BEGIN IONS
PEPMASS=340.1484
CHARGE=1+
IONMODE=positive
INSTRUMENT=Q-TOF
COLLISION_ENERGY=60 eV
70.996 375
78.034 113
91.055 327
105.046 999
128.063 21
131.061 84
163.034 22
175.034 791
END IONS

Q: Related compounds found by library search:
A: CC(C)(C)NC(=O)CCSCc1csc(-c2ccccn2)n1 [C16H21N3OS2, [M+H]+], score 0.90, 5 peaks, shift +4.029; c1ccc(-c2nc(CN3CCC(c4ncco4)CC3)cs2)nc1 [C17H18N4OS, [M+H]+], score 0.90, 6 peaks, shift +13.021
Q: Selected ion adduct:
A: [M+H]+
Q: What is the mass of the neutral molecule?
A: 339.1405
Q: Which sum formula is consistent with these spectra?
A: C19H21N3OS
Q: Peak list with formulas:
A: 175.034 C9H7N2S+, 91.055 C7H7+, 78.034 C5H4N+
Q: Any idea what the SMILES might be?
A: CC(CO)(CNCc1csc(-c2ccccn2)n1)c1ccccc1
Q: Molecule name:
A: 2-methyl-2-phenyl-3-({[2-(pyridin-2-yl)-1,3-thiazol-4-yl]methyl}amino)propan-1-ol
